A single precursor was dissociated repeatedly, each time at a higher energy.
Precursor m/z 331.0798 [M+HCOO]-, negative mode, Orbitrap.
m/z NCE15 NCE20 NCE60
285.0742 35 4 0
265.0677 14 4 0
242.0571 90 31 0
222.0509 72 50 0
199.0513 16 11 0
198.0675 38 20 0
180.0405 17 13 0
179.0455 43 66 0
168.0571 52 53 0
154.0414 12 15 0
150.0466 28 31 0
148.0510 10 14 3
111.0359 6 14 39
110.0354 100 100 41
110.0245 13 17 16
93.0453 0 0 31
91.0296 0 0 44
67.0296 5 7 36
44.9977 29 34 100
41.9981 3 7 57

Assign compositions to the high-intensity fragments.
285.0742 C9H10FN6O4-; 265.0677 C9H9N6O4-; 242.0571 C9H9FN3O4-; 222.0509 C9H8N3O4-; 199.0513 C8H8FN2O3-; 198.0675 C8H9FN3O2-; 180.0405 C7H6N3O3-; 150.0466 C7H5FN3-
So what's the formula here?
C9H11FN6O4
So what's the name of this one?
Azvudine
Molecular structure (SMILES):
[N-]=[N+]=NC1(CO)OC(n2ccc(N)nc2=O)C(F)C1O
